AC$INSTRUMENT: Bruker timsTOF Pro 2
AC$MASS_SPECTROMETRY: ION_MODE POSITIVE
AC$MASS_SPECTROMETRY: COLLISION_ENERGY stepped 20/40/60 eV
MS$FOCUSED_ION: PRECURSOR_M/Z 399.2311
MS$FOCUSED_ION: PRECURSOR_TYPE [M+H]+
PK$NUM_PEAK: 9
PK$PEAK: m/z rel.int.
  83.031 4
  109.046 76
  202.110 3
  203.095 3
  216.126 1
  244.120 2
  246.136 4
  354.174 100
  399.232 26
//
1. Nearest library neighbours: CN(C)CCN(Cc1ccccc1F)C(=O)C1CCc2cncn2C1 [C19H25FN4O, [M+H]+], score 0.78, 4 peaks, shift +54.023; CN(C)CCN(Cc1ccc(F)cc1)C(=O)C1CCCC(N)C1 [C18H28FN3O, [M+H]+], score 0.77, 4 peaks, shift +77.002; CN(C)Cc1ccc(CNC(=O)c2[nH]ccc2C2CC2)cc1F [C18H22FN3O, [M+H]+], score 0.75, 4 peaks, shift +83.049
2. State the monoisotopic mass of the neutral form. 398.2230
3. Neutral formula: C21H27FN6O
4. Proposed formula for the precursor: C21H28FN6O+
5. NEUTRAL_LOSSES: C2H7N (dimethylamine or ethylamine) to 354.174
6. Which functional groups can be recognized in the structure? amide; tertiary amine; benzene ring; pyrazole; aryl fluoride
7. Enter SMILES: Cc1nn(C)c(C)c1-c1cc(C(=O)N(CCN(C)C)Cc2ccc(F)cc2)[nH]n1
